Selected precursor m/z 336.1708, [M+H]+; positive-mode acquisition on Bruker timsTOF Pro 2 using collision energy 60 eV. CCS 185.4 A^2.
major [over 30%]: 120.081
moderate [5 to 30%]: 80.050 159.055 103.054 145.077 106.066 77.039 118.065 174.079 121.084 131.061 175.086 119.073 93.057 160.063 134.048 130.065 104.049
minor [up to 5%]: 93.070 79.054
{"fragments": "174.079 C10H10N2O+; 159.055 C9H7N2O+; 145.077 C9H9N2+; 120.081 C8H10N+; 118.065 C8H8N+; 106.066 C7H8N+; 103.054 C8H7+; 77.039 C6H5+", "formula": "C20H21N3O2", "smiles": "CC(=O)Nc1ccc(C(C)Nc2ccc3nc(C4CC4)oc3c2)cc1", "name": "N-(4-{1-[(2-cyclopropyl-1,3-benzoxazol-6-yl)amino]ethyl}phenyl)acetamide"}
